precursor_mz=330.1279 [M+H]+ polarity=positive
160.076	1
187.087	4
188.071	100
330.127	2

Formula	C17H19N3O2S
Fragments	188.071 C11H10NO2+; 187.087 C11H11N2O+
Name	N-[1-(5-methyl-1,3-thiazol-2-yl)ethyl]-2-(2-oxopyrrolidin-1-yl)benzamide
Smiles	Cc1cnc(C(C)NC(=O)c2ccccc2N2CCCC2=O)s1
Instrument	Bruker timsTOF Pro 2
Collision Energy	20 eV
Ccs	172.0
